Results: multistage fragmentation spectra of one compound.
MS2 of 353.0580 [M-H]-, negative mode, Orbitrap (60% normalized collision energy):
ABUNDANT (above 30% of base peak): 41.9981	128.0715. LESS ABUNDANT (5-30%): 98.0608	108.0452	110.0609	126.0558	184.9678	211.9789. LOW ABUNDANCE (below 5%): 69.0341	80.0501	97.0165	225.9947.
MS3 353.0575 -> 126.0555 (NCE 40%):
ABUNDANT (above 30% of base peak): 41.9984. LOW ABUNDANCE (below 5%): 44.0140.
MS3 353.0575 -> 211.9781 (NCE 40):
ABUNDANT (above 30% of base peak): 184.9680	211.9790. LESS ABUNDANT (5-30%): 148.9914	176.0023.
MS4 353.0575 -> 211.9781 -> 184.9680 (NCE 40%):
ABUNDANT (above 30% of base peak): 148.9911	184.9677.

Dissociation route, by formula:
C15H15Cl2N4O2- -(C9H7Cl2N3)-> C6H8NO2-
C15H15Cl2N4O2- -(C7H11NO2)-> C8H4Cl2N3- -(CHN)-> C7H3Cl2N2-
Q: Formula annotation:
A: C15H16Cl2N4O2
Q: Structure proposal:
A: C1CC(CNc2cnc3cc(Cl)c(Cl)cc3n2)(C(N)=O)CCO1
Q: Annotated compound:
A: 4-{[(6,7-dichloroquinoxalin-2-yl)amino]methyl}oxane-4-carboxamide
